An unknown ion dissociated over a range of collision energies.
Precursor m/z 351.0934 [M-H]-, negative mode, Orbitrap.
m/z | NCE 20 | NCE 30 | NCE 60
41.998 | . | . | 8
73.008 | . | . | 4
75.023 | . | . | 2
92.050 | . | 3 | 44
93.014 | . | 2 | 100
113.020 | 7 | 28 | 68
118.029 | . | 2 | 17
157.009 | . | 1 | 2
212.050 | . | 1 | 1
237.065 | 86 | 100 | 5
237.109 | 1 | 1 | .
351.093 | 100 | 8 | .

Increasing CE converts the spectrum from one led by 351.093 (C20H13F2N2O2-) to one led by 93.014 (C6H2F-).
Question: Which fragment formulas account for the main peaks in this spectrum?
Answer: 237.065 C14H9N2O2-; 118.029 C7H4NO-; 113.020 C6H3F2-; 93.014 C6H2F-; 92.050 C6H6N-
Question: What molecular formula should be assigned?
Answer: C20H14F2N2O2
Question: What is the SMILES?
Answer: O=C(Nc1ccccc1)c1ccc(NC(=O)c2cc(F)ccc2F)cc1
